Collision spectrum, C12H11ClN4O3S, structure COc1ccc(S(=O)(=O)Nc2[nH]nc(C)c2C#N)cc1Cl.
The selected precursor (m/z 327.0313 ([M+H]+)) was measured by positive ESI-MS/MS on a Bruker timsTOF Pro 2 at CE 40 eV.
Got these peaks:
77.0389(33) 111.0007(82) 121.0516(34) 125.9881(58) 126.9954(33) 141.0109(100) 142.0174(95) 157.0060(92) 169.0172(25) 185.0582(26) 225.0791(24) 226.0864(42)
Ion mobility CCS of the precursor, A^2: 178.0
